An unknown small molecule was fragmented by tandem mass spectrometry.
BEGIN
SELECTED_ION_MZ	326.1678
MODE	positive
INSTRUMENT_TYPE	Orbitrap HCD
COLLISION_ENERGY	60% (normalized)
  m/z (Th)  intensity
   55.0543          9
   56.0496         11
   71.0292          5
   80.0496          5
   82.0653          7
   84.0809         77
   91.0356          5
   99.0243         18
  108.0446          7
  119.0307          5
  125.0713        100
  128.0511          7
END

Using [M+H]+, the arithmetic 326.1678 - 1.0073 gives 325.1605 Da for M.
formula_candidates=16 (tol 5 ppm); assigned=C16H21F2N3O2; error=+1.0 ppm; rdbe=7
Taking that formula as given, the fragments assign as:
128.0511 C6H7FNO+, loss of C10H15FN2O
125.0713 C6H9N2O+, loss of C10H13F2NO
99.0243 C5H4FO+, loss of C11H18FN3O
84.0809 C5H10N+, loss of C11H12F2N2O2; tetrahydropyridinium (piperidine type)
82.0653 C5H8N+, loss of C11H14F2N2O2
56.0496 C3H6N+, loss of C13H16F2N2O2
55.0543 C4H7+, loss of C12H15F2N3O2
Substructures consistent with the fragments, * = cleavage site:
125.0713 *Oc1ncc(CC)cn1
84.0809 *C1CCN(*)CC1
82.0653 *C1CCN(*)CC1
Identified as CCc1cnc(OC2CCN(C(=O)C3CC(F)(F)C3)CC2)nc1 (molecular formula C16H21F2N3O2).
